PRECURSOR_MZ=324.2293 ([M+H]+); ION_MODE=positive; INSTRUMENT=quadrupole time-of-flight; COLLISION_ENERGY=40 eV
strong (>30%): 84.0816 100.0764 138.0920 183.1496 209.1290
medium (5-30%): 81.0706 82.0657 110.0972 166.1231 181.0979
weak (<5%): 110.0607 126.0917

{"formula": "C17H29N3O3", "smiles": "O=C(NC1CCC(O)CC1)N1CCC(N2CCCCC2=O)CC1"}
